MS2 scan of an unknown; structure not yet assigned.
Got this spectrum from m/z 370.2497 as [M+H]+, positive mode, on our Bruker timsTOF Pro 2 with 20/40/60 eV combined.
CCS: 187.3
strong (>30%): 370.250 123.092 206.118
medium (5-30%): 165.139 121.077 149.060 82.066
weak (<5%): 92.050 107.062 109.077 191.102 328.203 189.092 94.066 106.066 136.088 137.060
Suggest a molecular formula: C22H31N3O2. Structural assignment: CC(C)C(NCc1ccc(N(C)C(C)C)nc1)c1ccc2c(c1)OCCO2. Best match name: 5-({[1-(2,3-dihydro-1,4-benzodioxin-6-yl)-2-methylpropyl]amino}methyl)-N-methyl-N-(propan-2-yl)pyridin-2-amine.
